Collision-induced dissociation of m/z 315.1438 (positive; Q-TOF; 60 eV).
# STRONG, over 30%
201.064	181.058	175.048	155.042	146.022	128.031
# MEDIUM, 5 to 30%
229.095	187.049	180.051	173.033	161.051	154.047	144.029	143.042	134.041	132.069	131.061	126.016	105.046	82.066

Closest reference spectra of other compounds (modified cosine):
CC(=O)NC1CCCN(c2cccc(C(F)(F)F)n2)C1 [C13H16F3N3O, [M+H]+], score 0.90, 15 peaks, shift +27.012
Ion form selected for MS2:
[M+H]+
What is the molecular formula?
C14H17F3N4O
Interpreted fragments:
201.064 C9H8F3N2+; 181.058 C9H7F2N2+; 175.048 C7H6F3N2+; 155.042 C7H5F2N2+; 146.022 C6H3F3N+
Total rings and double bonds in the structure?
7
What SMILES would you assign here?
O=C1NCCN1C1CCCN(c2cccc(C(F)(F)F)n2)C1
